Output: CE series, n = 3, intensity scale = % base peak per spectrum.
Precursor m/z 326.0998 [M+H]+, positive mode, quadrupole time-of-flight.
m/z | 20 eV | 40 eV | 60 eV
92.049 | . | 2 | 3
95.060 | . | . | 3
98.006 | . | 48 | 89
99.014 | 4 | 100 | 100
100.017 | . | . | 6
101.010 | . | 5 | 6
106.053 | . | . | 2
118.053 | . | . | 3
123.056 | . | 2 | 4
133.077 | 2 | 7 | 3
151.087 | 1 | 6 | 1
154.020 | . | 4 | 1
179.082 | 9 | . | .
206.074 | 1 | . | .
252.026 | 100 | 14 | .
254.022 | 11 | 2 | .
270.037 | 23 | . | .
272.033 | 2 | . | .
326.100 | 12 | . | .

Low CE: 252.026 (C10H10N3OS2+) most intense. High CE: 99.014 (C4H5NS+) most intense.
{"fragments": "270.037 C10H12N3O2S2+, 252.026 C10H10N3OS2+, 99.014 C4H5NS+, 98.006 C4H4NS+", "formula": "C14H19N3O2S2", "smiles": "CC(C)(C)S(=O)(=O)c1ccc(N(C)Cc2nccs2)cn1", "name": "N-methyl-6-(2-methylpropane-2-sulfonyl)-N-[(1,3-thiazol-2-yl)methyl]pyridin-3-amine"}
